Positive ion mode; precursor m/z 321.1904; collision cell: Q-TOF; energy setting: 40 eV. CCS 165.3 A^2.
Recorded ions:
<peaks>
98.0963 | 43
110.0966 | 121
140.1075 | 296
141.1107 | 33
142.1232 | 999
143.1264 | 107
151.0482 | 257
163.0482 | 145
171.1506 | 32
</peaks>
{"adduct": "[M+H]+", "precursor_ion": "C14H24F3N4O+", "formula": "C14H23F3N4O", "rdbe": "4", "groups": "alcohol; secondary amine; tertiary amine; piperidine; imidazole; trifluoromethyl", "smiles": "OCCN1CCC(CNCc2nccn2CC(F)(F)F)CC1"}
